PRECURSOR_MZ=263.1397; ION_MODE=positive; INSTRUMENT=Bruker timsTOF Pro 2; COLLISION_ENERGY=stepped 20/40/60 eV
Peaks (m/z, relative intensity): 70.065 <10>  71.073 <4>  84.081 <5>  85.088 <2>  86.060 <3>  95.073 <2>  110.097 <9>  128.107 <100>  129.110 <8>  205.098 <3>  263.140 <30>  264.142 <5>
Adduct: [M+H]+
Formula: C14H18N2O3
Smiles: CC1CN(Cc2cc(-c3ccco3)on2)CC(C)O1
